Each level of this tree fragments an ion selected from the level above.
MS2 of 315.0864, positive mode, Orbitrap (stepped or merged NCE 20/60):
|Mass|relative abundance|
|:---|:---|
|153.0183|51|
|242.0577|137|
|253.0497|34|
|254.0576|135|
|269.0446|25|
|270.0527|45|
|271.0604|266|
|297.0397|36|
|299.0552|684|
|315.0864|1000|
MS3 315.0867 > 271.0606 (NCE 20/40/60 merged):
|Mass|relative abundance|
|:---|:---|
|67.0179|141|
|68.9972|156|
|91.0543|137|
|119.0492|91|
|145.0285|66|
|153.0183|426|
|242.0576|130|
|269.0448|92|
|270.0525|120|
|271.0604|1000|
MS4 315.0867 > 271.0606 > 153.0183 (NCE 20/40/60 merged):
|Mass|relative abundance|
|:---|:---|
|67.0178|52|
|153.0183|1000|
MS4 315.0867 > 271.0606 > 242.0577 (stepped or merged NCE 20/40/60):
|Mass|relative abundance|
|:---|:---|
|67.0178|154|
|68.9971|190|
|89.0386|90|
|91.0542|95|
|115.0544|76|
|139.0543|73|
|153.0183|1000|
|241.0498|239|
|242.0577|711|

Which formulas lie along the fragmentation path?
C17H15O6+ -(C2H4O)-> C15H11O5+ -(CHO)-> C14H10O4+
Question: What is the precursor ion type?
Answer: [M+H]+
Question: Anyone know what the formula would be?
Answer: C17H14O6
Question: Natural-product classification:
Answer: Shikimates and Phenylpropanoids / Flavonoids / Flavones
Question: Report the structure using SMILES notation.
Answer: COc1ccc(-c2cc(=O)c3c(O)cc(O)cc3o2)cc1OC
Question: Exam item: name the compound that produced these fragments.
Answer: 4'-METHYLCHRYSOERIOL
